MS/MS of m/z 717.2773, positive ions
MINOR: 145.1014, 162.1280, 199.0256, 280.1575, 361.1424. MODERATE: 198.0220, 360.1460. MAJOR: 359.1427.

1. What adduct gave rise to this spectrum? [2M+H]+
2. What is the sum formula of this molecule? C19H22N2O3S
3. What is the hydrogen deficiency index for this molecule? 10
4. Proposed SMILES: CS(=O)(=O)Nc1ccc(C(=O)N2CCC(c3ccccc3)C2C)cc1
5. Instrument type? Bruker timsTOF Pro 2
6. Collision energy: 20/40/60 eV combined
7. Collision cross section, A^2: 267.3
